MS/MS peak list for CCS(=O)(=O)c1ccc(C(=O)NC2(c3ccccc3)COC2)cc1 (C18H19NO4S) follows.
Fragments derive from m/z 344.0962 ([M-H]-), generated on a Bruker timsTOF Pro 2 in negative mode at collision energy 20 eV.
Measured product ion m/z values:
(344.096 5%) "C18H18NO4S-"
(314.086 100%) "C17H16NO3S-"
(211.043 15%)
(183.049 7%)
(169.033 3%) "C8H9O2S-"
